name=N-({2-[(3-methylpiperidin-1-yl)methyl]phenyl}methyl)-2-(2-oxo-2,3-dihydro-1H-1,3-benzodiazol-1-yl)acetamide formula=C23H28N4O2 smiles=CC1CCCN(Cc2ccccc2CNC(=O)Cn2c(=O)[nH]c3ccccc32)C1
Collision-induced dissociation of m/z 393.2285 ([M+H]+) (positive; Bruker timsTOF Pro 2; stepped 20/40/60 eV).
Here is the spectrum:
77.0388 (3, C6H5+), 91.0544 (5, C7H7+), 93.0701 (11, C7H9+), 100.1123 (2, C6H14N+), 105.0701 (10, C8H9+), 119.0606 (28, C7H7N2+), 120.0811 (50, C8H10N+), 121.0652 (4), 147.0558 (84, C8H7N2O+), 175.0506 (4, C9H7N2O2+), 202.1594 (5, C14H20N+), 294.1237 (3, C17H16N3O2+), 393.2293 (100, C23H29N4O2+)
Collision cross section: 192.2
